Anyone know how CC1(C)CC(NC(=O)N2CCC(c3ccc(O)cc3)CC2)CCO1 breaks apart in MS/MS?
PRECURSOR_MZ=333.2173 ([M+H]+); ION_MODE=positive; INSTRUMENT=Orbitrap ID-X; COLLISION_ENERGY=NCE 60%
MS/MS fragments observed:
{107.0490, 100%} = C7H7O+
{84.0807, 41%} = C5H10N+
{161.0961, 37%} = C11H13O+
{69.0698, 29%} = C5H9+
{176.0707, 26%} = C10H10NO2+
{133.0648, 24%} = C9H9O+
{67.0541, 21%} = C5H7+
{56.0494, 19%} = C3H6N+
{95.0854, 19%} = C7H11+
{55.0542, 16%} = C4H7+
{178.1228, 13%} = C11H16NO+
{146.0726, 12%} = C10H10O+
